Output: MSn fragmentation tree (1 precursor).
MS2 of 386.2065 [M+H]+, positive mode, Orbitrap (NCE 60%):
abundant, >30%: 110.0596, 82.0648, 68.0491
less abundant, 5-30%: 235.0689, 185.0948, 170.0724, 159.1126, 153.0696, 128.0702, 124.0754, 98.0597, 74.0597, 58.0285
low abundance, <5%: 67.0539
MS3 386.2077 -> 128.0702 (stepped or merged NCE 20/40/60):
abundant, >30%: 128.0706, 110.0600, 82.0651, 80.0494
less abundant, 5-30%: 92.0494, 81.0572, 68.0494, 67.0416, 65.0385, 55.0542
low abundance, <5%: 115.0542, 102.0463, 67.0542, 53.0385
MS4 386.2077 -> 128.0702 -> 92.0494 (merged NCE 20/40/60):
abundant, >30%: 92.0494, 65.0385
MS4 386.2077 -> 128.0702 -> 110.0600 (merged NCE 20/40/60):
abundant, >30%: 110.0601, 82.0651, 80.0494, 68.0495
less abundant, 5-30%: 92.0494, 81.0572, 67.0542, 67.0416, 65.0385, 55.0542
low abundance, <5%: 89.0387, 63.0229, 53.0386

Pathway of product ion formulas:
C21H28N3O4+ -(C15H18N2O2)-> C6H10NO2+ -(H4O2)-> C6H6N+
C21H28N3O4+ -(C15H18N2O2)-> C6H10NO2+ -(H2O)-> C6H8NO+
Neutral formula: C21H27N3O4
Deduced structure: CNC(=O)CC1CN(C(=O)NCCc2ccc(OC)c3ccccc23)CC1O
